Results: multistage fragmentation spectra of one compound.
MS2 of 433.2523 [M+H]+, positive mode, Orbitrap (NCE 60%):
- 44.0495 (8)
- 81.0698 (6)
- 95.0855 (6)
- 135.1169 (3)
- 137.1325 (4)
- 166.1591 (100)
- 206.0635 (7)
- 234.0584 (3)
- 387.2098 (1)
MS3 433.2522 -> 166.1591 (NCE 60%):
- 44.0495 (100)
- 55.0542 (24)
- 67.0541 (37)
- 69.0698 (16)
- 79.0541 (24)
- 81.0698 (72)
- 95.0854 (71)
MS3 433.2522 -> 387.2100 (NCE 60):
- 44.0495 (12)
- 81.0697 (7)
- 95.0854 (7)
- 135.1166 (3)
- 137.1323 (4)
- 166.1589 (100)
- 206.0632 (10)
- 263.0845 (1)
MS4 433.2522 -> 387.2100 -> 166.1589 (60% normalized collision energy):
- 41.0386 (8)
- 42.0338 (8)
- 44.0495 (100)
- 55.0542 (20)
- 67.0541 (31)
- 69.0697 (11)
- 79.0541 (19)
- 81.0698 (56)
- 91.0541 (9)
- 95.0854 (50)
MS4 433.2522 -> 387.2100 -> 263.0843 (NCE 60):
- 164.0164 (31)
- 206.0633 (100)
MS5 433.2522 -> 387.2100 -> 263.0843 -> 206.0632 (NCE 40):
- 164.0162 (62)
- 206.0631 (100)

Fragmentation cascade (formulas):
C24H37N2O3S+ -(C13H17NO3S)-> C11H20N+
C24H37N2O3S+ -(C2H6O)-> C22H31N2O2S+ -(C11H11NO2S)-> C11H20N+
C24H37N2O3S+ -(C2H6O)-> C22H31N2O2S+ -(C9H16)-> C13H15N2O2S+ -(C2H3NO)-> C11H12NOS+
Formula	C24H36N2O3S
Smiles	CCOC(=O)c1c(NC(=O)CN2CC3(C)CC2CC(C)(C)C3)sc2c1CCC(C)C2
